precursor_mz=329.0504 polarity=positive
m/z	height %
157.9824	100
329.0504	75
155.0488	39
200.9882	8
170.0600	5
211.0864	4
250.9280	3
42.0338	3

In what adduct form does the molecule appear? [M+H]+
Neutral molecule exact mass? 328.0437
Which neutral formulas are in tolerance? C17H13ClN2OS (-1.8 ppm), C9H15Cl2FN6S (-2.7 ppm), C10H9F5N4OS (+4.3 ppm); 51 CHNOPSFCl formulas within 5 ppm
What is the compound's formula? C17H13ClN2OS
Assign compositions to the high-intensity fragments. 200.9882 C7H6ClN2OS+, 157.9824 C6H5ClNS+, 155.0488 C11H7O+
IHD? 12
SMILES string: c1cc(C(=O)NN=C(C)c2ccc(Cl)s2)c2ccccc2c1
Instrument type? Orbitrap ID-X
Energy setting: 20% (normalized)
